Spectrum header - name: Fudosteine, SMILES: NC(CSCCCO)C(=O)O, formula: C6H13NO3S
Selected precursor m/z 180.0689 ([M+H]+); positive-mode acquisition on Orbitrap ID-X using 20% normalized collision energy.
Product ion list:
strong (>30%): 91.021 [C3H7OS+] 163.042 [C6H11O3S+]
medium (5-30%): 73.010 [C3H5S+]
weak (<5%): 57.033 [C3H5O+] 59.049 [C3H7O+] 62.990
